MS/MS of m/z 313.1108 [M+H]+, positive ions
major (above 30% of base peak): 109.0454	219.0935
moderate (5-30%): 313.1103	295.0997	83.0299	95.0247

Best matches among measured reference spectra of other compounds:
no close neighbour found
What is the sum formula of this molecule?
C16H13FN4O2
Can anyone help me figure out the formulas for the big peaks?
295.0997 C16H12FN4O+, 219.0935 C12H12FN2O+, 109.0454 C7H6F+
Annotated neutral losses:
H2O (water) to 295.0997
Which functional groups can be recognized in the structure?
amide; benzene ring; pyridine; imidazole; aryl fluoride
In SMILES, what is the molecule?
c1ccn(Cc2ccc(F)cc2)c(=O)c1NC(=O)c1cnc[nH]1
Instrument:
Bruker timsTOF Pro 2
Which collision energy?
20/40/60 eV combined
CCS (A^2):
172.0
